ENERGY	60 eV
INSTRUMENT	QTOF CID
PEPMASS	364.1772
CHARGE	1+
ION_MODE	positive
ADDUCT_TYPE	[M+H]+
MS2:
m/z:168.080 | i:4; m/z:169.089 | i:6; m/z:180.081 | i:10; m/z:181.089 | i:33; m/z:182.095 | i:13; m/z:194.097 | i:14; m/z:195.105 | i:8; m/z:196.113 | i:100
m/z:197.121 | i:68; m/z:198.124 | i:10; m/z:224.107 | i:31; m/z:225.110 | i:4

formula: C20H21N5O2
groups: amide; benzene ring; pyridine; pyrazole
smiles: Cc1ccc2nc3c(c(C(=O)NCC(=O)Nc4cn[nH]c4)c2c1)CCCC3
name: 2-[(7-methyl-1,2,3,4-tetrahydroacridin-9-yl)formamido]-N-(1H-pyrazol-4-yl)acetamide
